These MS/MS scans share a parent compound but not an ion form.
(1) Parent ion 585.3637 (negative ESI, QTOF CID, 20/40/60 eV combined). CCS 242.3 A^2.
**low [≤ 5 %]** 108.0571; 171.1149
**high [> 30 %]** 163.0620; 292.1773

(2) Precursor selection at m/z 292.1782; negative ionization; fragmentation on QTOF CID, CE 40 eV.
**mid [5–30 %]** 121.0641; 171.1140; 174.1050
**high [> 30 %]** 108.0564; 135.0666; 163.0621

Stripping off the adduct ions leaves 293.1855 from 585.3637 as [2M-H]-; 293.1855 from 292.1782 as [M-H]-.
{"formula": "C14H23N5O2", "fragments": "from the [M-H]- precursor, 171.1140 C8H15N2O2-; 163.0621 C7H7N4O-; 135.0666 C6H7N4-; 108.0564 C5H6N3-", "name": "N-[(3-cyclopropyl-1H-1,2,4-triazol-5-yl)methyl]-3-methoxy-3-methylpiperidine-1-carboxamide", "smiles": "COC1(C)CCCN(C(=O)NCc2nc(C3CC3)n[nH]2)C1"}
